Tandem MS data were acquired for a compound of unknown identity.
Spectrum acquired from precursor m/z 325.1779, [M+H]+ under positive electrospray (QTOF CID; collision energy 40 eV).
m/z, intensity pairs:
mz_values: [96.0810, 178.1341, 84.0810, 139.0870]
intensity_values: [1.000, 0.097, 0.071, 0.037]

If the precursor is [M+H]+, then M = 325.1779 - 1.0073 = 324.1706 Da.
35 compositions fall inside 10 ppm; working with C17H20N6O (+2.4 ppm; RDBE 11).
The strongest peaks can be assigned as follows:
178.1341 C10H16N3+, loss of C7H5N3O
96.0810 C6H10N+, loss of C11H11N5O
84.0810 C5H10N+, loss of C12H11N5O
These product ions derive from Cc1cnn(CC2CCCN2Cc2nc(-c3ccccn3)no2)c1, molecular formula C17H20N6O.
